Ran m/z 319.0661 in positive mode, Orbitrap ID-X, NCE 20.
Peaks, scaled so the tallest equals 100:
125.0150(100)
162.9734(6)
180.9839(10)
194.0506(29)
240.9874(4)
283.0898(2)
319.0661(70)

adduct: [M+H]+
neutral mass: 318.0594
precursor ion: C16H16ClN2OS+
fragments: 194.0506 C9H10N2OS+, 125.0150 C7H6Cl+
diagnostic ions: 125.0150 = chlorobenzyl
formula: C16H15ClN2OS
rdbe: 10
groups: methoxy; thioether; benzene ring; imidazole; aryl chloride
smiles: COc1ccc2c(c1)nc(SCc1ccc(Cl)cc1)n2C
